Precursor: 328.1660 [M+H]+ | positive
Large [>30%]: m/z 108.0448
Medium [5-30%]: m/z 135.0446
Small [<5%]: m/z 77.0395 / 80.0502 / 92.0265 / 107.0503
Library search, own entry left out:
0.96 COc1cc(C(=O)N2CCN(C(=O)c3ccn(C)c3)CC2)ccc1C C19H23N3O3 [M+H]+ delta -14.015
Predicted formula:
C18H21N3O3
Structural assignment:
COc1ccc(C(=O)N2CCN(C(=O)c3ccn(C)c3)CC2)cc1
Instrument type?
Bruker timsTOF Pro 2
Energy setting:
stepped 20/40/60 eV
CCS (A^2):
181.9
